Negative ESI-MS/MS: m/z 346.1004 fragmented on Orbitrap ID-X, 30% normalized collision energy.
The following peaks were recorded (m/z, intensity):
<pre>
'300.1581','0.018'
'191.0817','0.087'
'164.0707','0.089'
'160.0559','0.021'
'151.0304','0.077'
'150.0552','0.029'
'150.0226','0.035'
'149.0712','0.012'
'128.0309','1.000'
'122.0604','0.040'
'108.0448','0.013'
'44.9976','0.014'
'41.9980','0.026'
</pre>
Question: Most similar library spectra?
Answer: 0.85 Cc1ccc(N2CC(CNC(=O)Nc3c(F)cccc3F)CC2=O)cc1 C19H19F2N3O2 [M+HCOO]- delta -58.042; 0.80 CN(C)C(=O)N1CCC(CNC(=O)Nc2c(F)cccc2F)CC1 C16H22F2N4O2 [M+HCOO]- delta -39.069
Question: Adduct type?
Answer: [M-H]-
Question: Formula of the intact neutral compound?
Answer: C17H15F2N3O3
Question: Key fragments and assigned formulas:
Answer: 191.0817 C10H11N2O2-; 164.0707 C9H10NO2-; 128.0309 C6H4F2N-; 122.0604 C7H8NO-
Question: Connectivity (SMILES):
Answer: Cc1noc(C)c1-c1ccc(CNC(=O)Nc2c(F)cccc2F)o1
